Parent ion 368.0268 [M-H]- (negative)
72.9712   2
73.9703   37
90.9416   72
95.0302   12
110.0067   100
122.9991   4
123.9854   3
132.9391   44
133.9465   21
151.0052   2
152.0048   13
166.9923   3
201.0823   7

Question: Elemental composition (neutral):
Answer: C15H13ClFN3O3S
Question: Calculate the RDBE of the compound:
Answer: 10
Question: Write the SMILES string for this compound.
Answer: O=C(NC1CCN(Cc2ccc(F)cc2)C1=O)c1snc(O)c1Cl
Question: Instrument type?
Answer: Bruker timsTOF Pro 2
Question: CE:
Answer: 60 eV
Question: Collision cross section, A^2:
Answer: 189.3
